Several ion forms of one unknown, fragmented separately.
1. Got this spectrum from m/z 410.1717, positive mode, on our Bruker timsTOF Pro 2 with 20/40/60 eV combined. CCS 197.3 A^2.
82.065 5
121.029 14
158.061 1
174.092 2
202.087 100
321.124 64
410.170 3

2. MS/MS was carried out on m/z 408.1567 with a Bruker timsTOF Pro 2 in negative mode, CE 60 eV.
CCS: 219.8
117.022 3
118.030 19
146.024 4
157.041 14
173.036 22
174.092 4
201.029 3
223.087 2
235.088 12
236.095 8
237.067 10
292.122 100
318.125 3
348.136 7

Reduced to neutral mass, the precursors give 409.1644 from 410.1717 as [M+H]+, 409.1640 from 408.1567 as [M-H]-.
FORMULA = C22H23N3O5
FRAGMENTS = from the [M+H]+ precursor, 321.124 C19H17N2O3+; 202.087 C12H12NO2+; 82.065 C5H8N+
SMILES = COC(=O)CNC(=O)c1ccc(NC(=O)c2ccc(N3CCCCC3=O)cc2)cc1
NAME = methyl 2-({4-[4-(2-oxopiperidin-1-yl)benzamido]phenyl}formamido)acetate
